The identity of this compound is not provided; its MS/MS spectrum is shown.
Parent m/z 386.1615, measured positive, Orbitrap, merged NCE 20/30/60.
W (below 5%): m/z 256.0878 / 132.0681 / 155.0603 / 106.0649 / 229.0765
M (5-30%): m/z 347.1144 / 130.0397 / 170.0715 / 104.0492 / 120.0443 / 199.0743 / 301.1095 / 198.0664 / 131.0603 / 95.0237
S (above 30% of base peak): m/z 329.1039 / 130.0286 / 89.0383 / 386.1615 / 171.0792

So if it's [M+H]+, the molecule itself is 386.1615 - 1.0073 = 385.1542 Da.
5 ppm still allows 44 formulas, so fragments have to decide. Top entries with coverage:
C22H19N5O2 +0.9 ppm, 93%
C19H20FN5O3 -2.1 ppm, 93%
C20H24N3O3P -3.4 ppm, 93%
Rather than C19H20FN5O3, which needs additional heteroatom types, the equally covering C22H19N5O2 is selected (+0.9 ppm, RDBE 16).
Explaining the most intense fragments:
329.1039 C19H13N4O2+, loss of C3H7N
171.0792 C10H9N3+, loss of C12H11N2O2
170.0715 C10H8N3+, loss of C12H12N2O2
130.0286 C8H4NO+, loss of C14H16N4O
89.0383 C7H5+, loss of C15H15N5O2
Product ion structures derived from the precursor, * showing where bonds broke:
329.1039 *C(=O)c1ccc(C)c(-n2ncc(C(=O)c3cccc(C#N)c3)c2N)c1
171.0792 *c1ccc(C)c(-n2ncc(*)c2N)c1
170.0715 *c1ccc(C)c(-n2ncc(*)c2N)c1
130.0286 *C(=O)c1cccc(C#N)c1
The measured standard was Acumapimod (C22H19N5O2), SMILES C(#N)c1cccc(C(=O)c2cnn(-c3cc(C(=O)NC4CC4)ccc3C)c2N)c1.
